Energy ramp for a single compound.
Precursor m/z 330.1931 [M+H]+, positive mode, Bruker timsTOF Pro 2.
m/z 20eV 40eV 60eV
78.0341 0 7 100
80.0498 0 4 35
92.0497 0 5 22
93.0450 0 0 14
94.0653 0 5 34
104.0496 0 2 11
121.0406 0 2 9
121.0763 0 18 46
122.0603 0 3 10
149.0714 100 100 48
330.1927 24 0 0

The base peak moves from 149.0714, C8H9N2O+, at the lowest energy to 78.0341, C5H4N+, at the highest.
Give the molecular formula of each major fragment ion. 149.0714 C8H9N2O+, 121.0763 C7H9N2+, 104.0496 C7H6N+, 93.0450 C5H5N2+, 92.0497 C6H6N+, 80.0498 C5H6N+, 78.0341 C5H4N+. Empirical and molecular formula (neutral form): C17H23N5O2. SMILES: Cc1cc(CN2CCN(C(=O)c3cccnc3N(C)C)CC2)on1.
